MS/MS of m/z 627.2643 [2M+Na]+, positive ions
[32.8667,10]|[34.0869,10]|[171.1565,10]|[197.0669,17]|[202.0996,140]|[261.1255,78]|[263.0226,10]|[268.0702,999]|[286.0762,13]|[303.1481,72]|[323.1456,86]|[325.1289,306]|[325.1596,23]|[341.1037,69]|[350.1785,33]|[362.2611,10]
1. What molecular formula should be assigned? C15H18N4O3
2. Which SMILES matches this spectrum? CN1Cc2c(NCC(=O)NC(=O)NC3CC3)cccc2C1=O
3. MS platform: Bruker timsTOF Pro 2
4. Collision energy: 40 eV
5. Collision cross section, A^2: 291.2
